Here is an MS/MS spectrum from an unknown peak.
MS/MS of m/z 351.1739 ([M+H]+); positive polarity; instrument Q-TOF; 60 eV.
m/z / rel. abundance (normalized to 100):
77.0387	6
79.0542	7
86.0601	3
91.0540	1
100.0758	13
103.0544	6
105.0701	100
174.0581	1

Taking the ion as [M+H]+, the neutral mass is 351.1739 - 1.0073 = 350.1666 Da.
53 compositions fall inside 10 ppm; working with C18H26N2O3S (+0.6 ppm; RDBE 7).
The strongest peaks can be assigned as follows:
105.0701 C8H9+, loss of C10H18N2O3S
103.0544 C8H7+, loss of C10H20N2O3S
100.0758 C5H10NO+, loss of C13H17NO2S; methylene-morpholinium
79.0542 C6H7+, loss of C12H20N2O3S
77.0387 C6H5+, loss of C12H22N2O3S; phenyl
Identification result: N-[1-(4-methylphenyl)propyl]-2-{[2-(morpholin-4-yl)-2-oxoethyl]sulfanyl}acetamide (C18H26N2O3S) with SMILES CCC(NC(=O)CSCC(=O)N1CCOCC1)c1ccc(C)cc1.
